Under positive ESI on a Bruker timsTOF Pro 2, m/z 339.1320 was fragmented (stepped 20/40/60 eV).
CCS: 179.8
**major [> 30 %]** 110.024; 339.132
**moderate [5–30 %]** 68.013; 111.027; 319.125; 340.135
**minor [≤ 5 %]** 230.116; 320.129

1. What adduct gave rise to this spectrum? [M+H]+
2. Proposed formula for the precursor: C17H18F3N2O2+
3. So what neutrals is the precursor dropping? FH (hydrogen fluoride) to 319.125
4. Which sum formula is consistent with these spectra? C17H17F3N2O2
5. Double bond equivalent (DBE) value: 9
6. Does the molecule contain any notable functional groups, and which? amide, benzene ring, piperidine, trifluoromethyl
7. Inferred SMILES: c1cc(C(F)(F)F)ccc1C1CCN(C(=O)c2ncoc2C)CC1
